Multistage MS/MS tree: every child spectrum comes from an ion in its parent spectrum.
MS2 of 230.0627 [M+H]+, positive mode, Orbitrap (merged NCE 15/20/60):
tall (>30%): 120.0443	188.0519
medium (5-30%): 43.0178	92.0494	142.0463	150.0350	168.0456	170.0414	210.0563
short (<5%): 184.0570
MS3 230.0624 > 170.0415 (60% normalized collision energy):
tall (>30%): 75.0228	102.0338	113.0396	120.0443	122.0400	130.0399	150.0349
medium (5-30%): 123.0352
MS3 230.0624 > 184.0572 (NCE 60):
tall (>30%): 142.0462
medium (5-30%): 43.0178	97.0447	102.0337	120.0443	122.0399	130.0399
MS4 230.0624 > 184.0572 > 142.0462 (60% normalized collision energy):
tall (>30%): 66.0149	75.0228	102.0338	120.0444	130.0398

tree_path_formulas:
C10H10F2NO3+ -(C2H4O2)-> C8H6F2NO+
C10H10F2NO3+ -(CH2O2)-> C9H8F2NO+ -(C2H2O)-> C7H6F2N+
{"formula": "C10H9F2NO3", "smiles": "CC(=O)Nc1ccccc1C(F)(F)C(=O)O"}
